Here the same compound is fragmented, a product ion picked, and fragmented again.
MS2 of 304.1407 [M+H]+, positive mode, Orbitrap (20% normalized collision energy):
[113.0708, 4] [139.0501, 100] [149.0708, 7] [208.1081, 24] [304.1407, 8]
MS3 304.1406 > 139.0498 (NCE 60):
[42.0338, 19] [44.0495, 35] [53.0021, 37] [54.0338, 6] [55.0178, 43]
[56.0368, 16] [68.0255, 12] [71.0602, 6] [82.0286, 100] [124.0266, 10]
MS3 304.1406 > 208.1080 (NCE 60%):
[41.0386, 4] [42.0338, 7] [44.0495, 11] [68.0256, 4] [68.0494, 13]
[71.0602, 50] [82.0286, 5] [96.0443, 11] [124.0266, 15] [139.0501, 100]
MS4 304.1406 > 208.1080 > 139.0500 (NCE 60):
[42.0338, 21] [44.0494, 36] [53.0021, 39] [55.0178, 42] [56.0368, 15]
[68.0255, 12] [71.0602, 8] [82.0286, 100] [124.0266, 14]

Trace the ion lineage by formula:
C14H18N5O3+ -(C8H11N3O)-> C6H7N2O2+
C14H18N5O3+ -(C4H4N2O)-> C10H14N3O2+ -(C4H7N)-> C6H7N2O2+
Deduce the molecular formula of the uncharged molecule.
C14H17N5O3
Canonical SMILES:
COc1nn(C)cc1C(=O)N1CCC(Oc2cccnn2)C1
